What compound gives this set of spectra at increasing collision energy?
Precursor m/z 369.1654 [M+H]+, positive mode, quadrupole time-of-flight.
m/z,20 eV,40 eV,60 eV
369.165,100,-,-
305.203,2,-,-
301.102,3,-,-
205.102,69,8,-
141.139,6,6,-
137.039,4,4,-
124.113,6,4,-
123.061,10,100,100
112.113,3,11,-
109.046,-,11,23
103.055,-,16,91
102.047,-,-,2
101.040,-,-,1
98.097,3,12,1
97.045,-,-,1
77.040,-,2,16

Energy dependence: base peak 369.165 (C18H26FN2O3S+) at low CE -> 123.061 (C8H8F+) at high CE.
Neutral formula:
C18H25FN2O3S
Output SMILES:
CC(CC(=O)N1CC(S(=O)(=O)NC2CCCC2)C1)c1ccccc1F
Compound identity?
N-cyclopentyl-1-[3-(2-fluorophenyl)butanoyl]azetidine-3-sulfonamide
